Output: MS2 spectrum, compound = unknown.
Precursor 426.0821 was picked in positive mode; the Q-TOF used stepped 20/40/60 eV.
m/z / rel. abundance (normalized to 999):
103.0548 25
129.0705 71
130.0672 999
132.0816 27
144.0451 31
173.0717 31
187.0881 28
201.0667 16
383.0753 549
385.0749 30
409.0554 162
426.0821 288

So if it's [M+H]+, the molecule itself is 426.0821 - 1.0073 = 425.0748 Da.
The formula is C21H20BrN3O2 (+2.2 ppm, RDBE 13).
Observed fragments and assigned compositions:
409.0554 C21H18BrN2O2+, loss of ammonia (H3N)
383.0753 C20H20BrN2O+, loss of isocyanic acid (CHNO)
173.0717 C10H9N2O+, loss of C11H12BrNO
130.0672 C9H8N+, loss of C12H13BrN2O2; indolylmethyl (quinolinium)
129.0705 C10H9+, loss of C11H12BrN3O2
Candidate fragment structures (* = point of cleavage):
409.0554 *C(=O)c1cn(CC(=O)N2CCCC2c2ccccc2Br)c2ccccc12
383.0753 *c1cn(CC(=O)N2CCCC2c2ccccc2Br)c2ccccc12
173.0717 *Cn1cc(C(N)=O)c2ccccc21
130.0672 *Cn1cc(*)c2ccccc21
Candidate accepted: NC(=O)c1cn(CC(=O)N2CCCC2c2ccccc2Br)c2ccccc12, C21H20BrN3O2.
